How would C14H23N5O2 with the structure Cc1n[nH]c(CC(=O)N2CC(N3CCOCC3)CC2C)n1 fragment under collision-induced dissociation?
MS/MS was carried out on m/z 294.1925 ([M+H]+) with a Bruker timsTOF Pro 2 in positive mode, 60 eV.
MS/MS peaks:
high [over 30%]: 96.0559 [C4H6N3+],124.0509 [C5H6N3O+],100.0760 [C5H10NO+],112.0760 [C6H10NO+]
mid [5 to 30%]: 129.1023 [C6H13N2O+],128.0947,155.0822 [C7H11N2O2+],86.0604 [C4H8NO+],110.0715,84.0810 [C5H10N+],138.0791,69.0450,82.0657 [C5H8N+],98.0718 [C4H8N3+]
low [up to 5%]: 127.0873 [C6H11N2O+],123.0669 [C5H7N4+],137.0830 [C6H9N4+],109.0399 [C5H5N2O+],134.0720,95.0607 [C5H7N2+]
Collision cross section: 165.7
